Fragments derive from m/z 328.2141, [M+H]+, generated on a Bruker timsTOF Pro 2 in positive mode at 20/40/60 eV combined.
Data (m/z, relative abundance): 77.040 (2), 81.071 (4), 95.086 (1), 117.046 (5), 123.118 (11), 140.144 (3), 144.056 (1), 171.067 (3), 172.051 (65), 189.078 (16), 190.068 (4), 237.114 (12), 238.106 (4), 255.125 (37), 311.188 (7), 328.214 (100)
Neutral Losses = H3N (ammonia) to 311.188
Formula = C18H25N5O
Smiles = CC1(C)CC(NC(=O)c2ncn(-c3ccccc3)n2)CC(C)(C)N1
